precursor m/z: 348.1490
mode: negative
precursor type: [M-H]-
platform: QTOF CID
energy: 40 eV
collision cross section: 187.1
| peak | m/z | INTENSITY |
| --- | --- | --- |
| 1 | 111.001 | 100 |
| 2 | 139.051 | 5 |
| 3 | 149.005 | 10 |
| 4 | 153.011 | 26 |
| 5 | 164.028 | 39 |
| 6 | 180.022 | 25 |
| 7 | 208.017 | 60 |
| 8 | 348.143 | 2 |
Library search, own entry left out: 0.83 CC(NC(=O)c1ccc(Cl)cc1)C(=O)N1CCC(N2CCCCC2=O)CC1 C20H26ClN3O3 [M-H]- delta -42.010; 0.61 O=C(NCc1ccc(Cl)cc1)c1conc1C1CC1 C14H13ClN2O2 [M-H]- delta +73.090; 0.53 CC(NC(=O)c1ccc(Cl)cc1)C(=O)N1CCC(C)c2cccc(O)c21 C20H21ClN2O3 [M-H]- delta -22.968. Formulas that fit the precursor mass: C13H21F2N5O4 (+0.3 ppm), C18H24ClN3O2 (+1.6 ppm), C12H25F2NO8 (+4.2 ppm), C13H26F3NO4S (+8.1 ppm); 54 CHNOPSFCl formulas within 10 ppm. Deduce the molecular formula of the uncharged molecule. C18H24ClN3O2. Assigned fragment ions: 208.017 C10H7ClNO2-, 164.028 C9H7ClN-, 111.001 C6H4Cl-. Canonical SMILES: CC(NC(=O)c1ccc(Cl)cc1)C(=O)N1CCN(C2CCC2)CC1.
